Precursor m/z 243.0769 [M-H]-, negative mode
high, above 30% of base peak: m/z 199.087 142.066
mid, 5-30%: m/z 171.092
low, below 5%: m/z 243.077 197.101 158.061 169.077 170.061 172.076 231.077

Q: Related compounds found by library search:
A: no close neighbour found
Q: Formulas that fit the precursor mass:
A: C10H16ClF3O (0.0 ppm), C11H14F2N2S (-1.6 ppm), C13H12N2O3 (-2.5 ppm), C8H12F4N2O2 (+2.8 ppm), C13H15ClF2 (+4.7 ppm); 9 CHNOPSFCl formulas within 5 ppm
Q: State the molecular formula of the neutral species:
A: C13H12N2O3
Q: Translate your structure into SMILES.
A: Cc1cc(C(=O)NCC(=O)O)nc2ccccc12
Q: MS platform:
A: Orbitrap ID-X
Q: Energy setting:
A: NCE 20%
